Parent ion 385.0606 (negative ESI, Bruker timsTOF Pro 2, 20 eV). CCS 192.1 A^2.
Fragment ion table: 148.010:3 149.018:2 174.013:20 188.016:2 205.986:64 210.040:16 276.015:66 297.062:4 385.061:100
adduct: [M-H]-
neutral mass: 386.0671
precursor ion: C18H14FN4OS2-
formula: C18H15FN4OS2
rdbe: 13
smiles: CC(Sc1nnc2sc3ccccc3n12)C(=O)NCc1ccc(F)cc1
